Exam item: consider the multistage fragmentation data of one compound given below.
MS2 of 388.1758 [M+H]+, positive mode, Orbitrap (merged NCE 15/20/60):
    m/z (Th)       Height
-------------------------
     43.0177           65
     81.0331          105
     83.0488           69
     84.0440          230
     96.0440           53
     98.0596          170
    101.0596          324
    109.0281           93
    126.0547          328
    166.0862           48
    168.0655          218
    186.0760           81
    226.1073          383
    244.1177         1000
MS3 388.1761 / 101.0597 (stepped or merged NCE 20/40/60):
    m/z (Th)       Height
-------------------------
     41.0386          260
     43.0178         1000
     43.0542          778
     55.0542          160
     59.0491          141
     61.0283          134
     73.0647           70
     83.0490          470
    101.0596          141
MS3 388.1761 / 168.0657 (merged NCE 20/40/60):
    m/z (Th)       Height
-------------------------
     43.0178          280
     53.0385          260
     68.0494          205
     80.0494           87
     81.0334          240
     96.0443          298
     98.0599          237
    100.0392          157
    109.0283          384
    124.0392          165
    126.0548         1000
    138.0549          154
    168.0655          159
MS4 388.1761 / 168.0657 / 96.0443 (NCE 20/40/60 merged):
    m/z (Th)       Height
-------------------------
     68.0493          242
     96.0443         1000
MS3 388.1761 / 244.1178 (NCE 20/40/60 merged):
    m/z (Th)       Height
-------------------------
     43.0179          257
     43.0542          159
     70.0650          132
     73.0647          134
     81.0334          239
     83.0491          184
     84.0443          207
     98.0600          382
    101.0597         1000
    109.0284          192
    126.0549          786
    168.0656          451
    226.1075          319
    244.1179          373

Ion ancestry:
C21H26NO6+, minus C16H17NO4 gives C5H9O2+
C21H26NO6+, minus C13H16O3 gives C8H10NO3+, minus C3H4O2 gives C5H6NO+
C21H26NO6+, minus C10H8O gives C11H18NO5+
formula	C21H25NO6
smiles	CC(=O)NC1C(Oc2cccc3ccccc23)OC2COC(C)(C)OC2C1O
